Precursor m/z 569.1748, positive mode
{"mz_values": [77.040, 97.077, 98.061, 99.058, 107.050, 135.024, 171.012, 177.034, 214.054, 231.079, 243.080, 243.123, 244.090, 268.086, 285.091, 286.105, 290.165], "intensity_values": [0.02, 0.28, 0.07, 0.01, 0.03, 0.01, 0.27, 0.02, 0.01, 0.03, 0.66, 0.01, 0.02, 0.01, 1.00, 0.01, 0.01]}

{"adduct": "[2M+H]+", "neutral_mass": "284.0831", "formula": "C12H16N2O4S", "fragments": "243.080 C10H15N2O3S+; 231.079 C9H15N2O3S+; 171.012 C7H7O3S+; 98.061 C5H8NO+; 97.077 C5H9N2+", "smiles": "COc1ccc(S(=O)(=O)N2CCNC(=O)CC2)cc1", "instrument": "Bruker timsTOF Pro 2", "collision_energy": "40 eV", "ccs": "226.6"}
